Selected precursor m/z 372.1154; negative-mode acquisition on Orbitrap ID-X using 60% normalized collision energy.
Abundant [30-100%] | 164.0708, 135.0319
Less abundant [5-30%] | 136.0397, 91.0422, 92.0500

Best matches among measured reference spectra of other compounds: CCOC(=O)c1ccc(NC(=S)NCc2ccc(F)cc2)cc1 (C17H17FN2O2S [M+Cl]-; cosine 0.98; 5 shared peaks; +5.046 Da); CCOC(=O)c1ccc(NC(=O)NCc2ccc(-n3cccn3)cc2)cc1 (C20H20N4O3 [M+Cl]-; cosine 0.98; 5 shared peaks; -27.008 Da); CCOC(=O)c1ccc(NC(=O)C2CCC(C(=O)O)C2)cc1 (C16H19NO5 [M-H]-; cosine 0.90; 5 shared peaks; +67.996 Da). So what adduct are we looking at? [M+Cl]-. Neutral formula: C16H23N3O3S. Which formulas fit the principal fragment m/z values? 136.0397 C7H6NO2-; 92.0500 C6H6N-; 91.0422 C6H5N-. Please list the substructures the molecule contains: ester; tertiary amine; aniline nitrogen; benzene ring; morpholine. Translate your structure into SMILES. CCOC(=O)c1ccc(NC(=S)NCCN2CCOCC2)cc1.
